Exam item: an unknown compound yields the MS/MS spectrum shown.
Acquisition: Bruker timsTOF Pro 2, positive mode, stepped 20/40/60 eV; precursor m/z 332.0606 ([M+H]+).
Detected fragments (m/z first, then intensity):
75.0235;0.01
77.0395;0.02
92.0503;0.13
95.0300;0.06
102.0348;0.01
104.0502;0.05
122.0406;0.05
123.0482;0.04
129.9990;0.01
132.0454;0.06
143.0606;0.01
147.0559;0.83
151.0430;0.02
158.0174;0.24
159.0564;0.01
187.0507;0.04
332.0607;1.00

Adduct [M+H]+ -> M = 332.0606 - 1.0073 = 331.0533 Da
Of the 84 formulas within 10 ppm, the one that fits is C16H11ClFN3O2 (+2.8 ppm, RDBE 12).
Fragment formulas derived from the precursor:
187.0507 C10H7N2O2+, loss of C6H5ClFN
158.0174 C7H6ClFN+, loss of C9H6N2O2
123.0482 C7H6FN+, loss of C9H6ClN2O2
122.0406 C7H5FN+, loss of C9H7ClN2O2
95.0300 C6H4F+, loss of C10H8ClN3O2
Assigned: N-(2-chloro-5-fluorophenyl)-2-(4-oxo-1,4-dihydrocinnolin-1-yl)acetamide / C16H11ClFN3O2 / c12ccccc1c(=O)cnn2CC(=O)Nc1cc(F)ccc1Cl
